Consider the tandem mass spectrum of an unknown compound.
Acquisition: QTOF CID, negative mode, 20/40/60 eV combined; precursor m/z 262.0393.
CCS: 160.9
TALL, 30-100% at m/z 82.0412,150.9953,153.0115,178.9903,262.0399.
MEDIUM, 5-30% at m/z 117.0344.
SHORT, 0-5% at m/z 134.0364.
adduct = [M-H]-
formula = C12H10ClN3O2
smiles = O=C(Nc1cn[nH]c1)C1Cc2cc(Cl)ccc2O1
